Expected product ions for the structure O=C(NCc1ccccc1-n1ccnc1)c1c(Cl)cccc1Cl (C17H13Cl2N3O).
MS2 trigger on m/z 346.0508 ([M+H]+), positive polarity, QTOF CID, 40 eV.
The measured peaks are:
    172.9557 (100) (C7H3Cl2O+)
    157.0764 (67) (C10H9N2+)
    130.0655 (53)
    156.0685 (16) (C10H8N2+)
    103.0548 (7)
    346.0515 (4) (C17H14Cl2N3O+)
    144.9604 (4) (C6H3Cl2+)
    116.0496 (3) (C8H6N+)
